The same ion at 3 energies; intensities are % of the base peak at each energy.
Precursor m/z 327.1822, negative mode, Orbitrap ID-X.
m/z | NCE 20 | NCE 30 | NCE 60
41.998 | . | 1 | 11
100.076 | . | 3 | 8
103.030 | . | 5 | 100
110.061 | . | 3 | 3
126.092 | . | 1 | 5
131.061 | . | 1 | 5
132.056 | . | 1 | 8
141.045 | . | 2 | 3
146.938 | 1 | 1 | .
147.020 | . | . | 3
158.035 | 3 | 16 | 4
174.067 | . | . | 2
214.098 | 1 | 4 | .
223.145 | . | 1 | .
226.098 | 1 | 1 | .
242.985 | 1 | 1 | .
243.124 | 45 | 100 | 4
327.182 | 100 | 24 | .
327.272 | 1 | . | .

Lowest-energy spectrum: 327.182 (C18H23N4O2-) on top. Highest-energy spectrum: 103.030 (C6H3N2-) on top.
1. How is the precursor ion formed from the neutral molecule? [M-H]-
2. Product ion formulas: 243.124 C13H15N4O-; 158.035 C8H4N3O-; 103.030 C6H3N2-; 41.998 CNO-
3. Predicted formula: C18H24N4O2
4. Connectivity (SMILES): CCC(C)C(=O)N1CCCC(C(=O)NCc2ccnc(C#N)c2)C1
